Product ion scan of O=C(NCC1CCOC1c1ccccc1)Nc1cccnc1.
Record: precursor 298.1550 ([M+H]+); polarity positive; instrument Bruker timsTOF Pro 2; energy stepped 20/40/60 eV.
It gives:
78.0347 32
95.0611 111
121.0402 999
138.0667 31
143.0861 26
150.0668 139
298.1555 174
CCS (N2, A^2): 173.2
